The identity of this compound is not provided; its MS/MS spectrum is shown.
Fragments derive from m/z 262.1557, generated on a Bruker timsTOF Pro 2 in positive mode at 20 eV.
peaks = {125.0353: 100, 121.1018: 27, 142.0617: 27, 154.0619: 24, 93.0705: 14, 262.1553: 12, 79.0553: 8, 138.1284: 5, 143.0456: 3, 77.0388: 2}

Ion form [M+H]+; neutral M computed as 262.1557 - 1.0073 = 261.1484.
Even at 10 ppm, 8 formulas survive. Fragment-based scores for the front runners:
C11H20FN3O3 -1.7 ppm, 36%
C14H19N3O2 +2.7 ppm, 95%
C12H24NO3P -3.7 ppm, 26%
C9H20ClN7 +5.9 ppm, 22%
C7H16FN9O +8.6 ppm, 21%
The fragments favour C14H19N3O2 (+2.7 ppm; RDBE 7).
Fragment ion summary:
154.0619 C6H8N3O2+, loss of C8H12
142.0617 C5H8N3O2+, loss of C9H12
138.1284 C9H16N+, loss of C5H4N2O2
125.0353 C5H5N2O2+, loss of C9H15N
121.1018 C9H13+, loss of C5H7N3O2
93.0705 C7H9+, loss of C7H11N3O2
79.0553 C6H7+, loss of C8H13N3O2
Identification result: 1-cyclopropyl-2-(5-methoxy-1H-pyrazole-3-carbonyl)-2-azaspiro[3.3]heptane (C14H19N3O2) with SMILES COc1cc(C(=O)N2CC3(CCC3)C2C2CC2)n[nH]1.
